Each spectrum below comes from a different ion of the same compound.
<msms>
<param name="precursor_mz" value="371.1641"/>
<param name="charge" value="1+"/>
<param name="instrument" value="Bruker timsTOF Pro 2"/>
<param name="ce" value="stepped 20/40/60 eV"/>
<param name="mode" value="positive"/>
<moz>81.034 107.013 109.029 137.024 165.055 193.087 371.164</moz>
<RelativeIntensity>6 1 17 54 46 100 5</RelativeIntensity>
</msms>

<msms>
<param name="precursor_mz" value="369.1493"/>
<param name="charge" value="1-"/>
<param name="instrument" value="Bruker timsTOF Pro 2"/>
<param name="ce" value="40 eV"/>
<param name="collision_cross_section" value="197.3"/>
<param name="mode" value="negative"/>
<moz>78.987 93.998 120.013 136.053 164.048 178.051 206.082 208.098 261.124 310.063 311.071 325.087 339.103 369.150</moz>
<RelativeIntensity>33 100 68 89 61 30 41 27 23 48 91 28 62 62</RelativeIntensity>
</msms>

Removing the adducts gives 370.1568 from 371.1641 as [M+H]+, 370.1566 from 369.1493 as [M-H]-.
1. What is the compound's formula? C17H26N2O5S
2. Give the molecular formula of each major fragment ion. from the [M-H]- precursor, 339.103 C15H19N2O5S-; 311.071 C13H15N2O5S-; 136.053 C8H8O2-; 120.013 C3H6NO2S-; 93.998 CH4NO2S-
3. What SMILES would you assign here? CCOc1ccc(OCC)c(C(=O)N2CCC(NS(C)(=O)=O)CC2)c1
